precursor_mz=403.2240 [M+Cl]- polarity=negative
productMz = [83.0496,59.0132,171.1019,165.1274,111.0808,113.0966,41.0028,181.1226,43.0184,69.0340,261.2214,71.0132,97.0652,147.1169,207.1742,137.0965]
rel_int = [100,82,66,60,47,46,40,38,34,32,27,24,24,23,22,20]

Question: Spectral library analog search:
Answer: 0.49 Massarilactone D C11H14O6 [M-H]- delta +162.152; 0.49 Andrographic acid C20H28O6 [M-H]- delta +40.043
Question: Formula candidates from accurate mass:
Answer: C22H37FOS (-0.9 ppm), C15H29FN10 (-4.0 ppm), C21H36O5 (-4.5 ppm); 12 CHNOPSFCl formulas within 5 ppm
Question: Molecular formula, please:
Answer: C21H36O5
Question: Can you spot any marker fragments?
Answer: 59.0132 = acetate or sugar cross-ring ion
Question: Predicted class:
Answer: Fatty Acyls / Eicosanoids
Question: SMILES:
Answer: CCCCCC(C)(O)C=CC1C(O)CC(O)C1CC=CCCCC(=O)O
Question: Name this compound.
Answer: Carboprost
Question: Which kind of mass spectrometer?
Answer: Orbitrap ID-X
Question: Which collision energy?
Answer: 60% (normalized)
